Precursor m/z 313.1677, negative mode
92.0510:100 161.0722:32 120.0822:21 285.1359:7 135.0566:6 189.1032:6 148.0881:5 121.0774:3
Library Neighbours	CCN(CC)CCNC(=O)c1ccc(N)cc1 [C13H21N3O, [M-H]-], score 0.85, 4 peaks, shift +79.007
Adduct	[M-H]-
Neutral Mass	314.1743
Candidate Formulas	C8H24FN8O2P (+1.9 ppm), C17H22N4O2 (+2.2 ppm), C12H23ClN8 (+5.0 ppm), C11H27ClN4O4 (+9.2 ppm); 27 CHNOPSFCl formulas within 10 ppm
Formula	C17H22N4O2
Precursor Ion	C17H21N4O2-
Fragments	285.1359 C15H17N4O2-, 161.0722 C9H9N2O-, 135.0566 C7H7N2O-, 120.0822 C8H10N-, 92.0510 C6H6N-
Smiles	Cc1cnn(C2C(O)CC2NC(=O)c2cc[nH]c2C2CCC2)c1
Name	rac-2-cyclobutyl-N-[(1R,2S,3S)-3-hydroxy-2-(4-methyl-1H-pyrazol-1-yl)cyclobutyl]-1H-pyrrole-3-carboxamide
Instrument	Bruker timsTOF Pro 2
Collision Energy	40 eV
Ccs	177.6
